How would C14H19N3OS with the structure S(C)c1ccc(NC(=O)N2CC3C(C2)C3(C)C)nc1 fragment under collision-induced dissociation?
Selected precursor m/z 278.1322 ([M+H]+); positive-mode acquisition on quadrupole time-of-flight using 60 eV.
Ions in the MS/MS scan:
- above 30% of base peak: 97.011	108.999	124.022	152.005	167.028
- 5-30%: 126.025	80.050	81.988
Collision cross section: 168.0
